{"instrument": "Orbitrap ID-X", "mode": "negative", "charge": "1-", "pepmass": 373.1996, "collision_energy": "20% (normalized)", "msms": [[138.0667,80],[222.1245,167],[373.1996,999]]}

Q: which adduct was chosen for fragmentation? [M-H]-. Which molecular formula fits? C18H26N6O3. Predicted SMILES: c1(OCC)cc(NCC2CC(=O)N(CCOC)C2c2cnn(C)c2)ncn1.
